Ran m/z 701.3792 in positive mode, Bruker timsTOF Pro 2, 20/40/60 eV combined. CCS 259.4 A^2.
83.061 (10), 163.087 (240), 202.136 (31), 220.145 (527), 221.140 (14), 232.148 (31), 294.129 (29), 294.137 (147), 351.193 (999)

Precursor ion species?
[2M+H]+
Molecular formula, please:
C19H22N6O
Formula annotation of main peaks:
351.193 C19H23N6O+, 220.145 C12H18N3O+, 163.087 C9H11N2O+
Best-matching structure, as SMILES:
Cn1ccnc1C1C(CNc2cccnc2C#N)CCC(=O)N1C1CC1
